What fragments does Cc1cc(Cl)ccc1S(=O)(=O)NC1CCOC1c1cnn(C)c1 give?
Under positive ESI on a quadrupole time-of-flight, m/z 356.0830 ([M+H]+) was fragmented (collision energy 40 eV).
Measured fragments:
125.016 1000 [C7H6Cl+]
136.087 259 [C7H10N3+]
167.106 219
84.045 132 [C4H6NO+]
95.061 88 [C5H7N2+]
188.978 78 [C7H6ClO2S+]
111.056 59 [C5H7N2O+]
121.076 56 [C7H9N2+]
107.061 54 [C6H7N2+]
144.988 51 [C6H6ClS+]
109.077 49 [C6H9N2+]
120.069 47 [C7H8N2+]
153.022 46
150.103 45 [C8H12N3+]
123.092 41 [C7H11N2+]
123.056 40 [C6H7N2O+]
119.061 38 [C7H7N2+]
151.087 38 [C8H11N2O+]
89.039 38 [C7H5+]
